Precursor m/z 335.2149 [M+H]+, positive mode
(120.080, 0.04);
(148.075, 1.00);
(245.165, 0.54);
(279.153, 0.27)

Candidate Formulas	C11H26N8O4 (-0.2 ppm), C19H30N2OS (-0.8 ppm), C12H27FN8S (+3.8 ppm), C16H31FN2O2S (-4.2 ppm); 10 CHNOPSFCl formulas within 5 ppm
Formula	C19H30N2OS
Fragments	279.153 C15H23N2OS+, 245.165 C15H21N2O+, 148.075 C9H10NO+, 120.080 C8H10N+
Smiles	CN(C)c1cccc(C(=O)N2CCCCC2CSC(C)(C)C)c1
Instrument	Orbitrap ID-X
Collision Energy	NCE 30
